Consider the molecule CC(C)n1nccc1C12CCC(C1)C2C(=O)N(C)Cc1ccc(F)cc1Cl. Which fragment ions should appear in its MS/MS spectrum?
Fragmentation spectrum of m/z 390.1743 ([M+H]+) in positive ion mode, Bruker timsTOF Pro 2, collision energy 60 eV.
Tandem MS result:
strong (>30%): 133.077 143.007 [C7H5ClF+]
medium (5-30%): 106.066 147.093 81.045 132.069 118.055 79.055
weak (<5%): 131.062 77.039 119.062 120.082 145.077 107.030 [C7H4F+] 175.087 [C10H11N2O+] 130.066
Collision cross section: 191.2
